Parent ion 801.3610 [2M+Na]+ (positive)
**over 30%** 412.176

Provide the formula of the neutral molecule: C22H23N5O2. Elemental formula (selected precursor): C44H46N10NaO4+. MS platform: Bruker timsTOF Pro 2. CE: 40 eV. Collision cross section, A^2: 281.0.
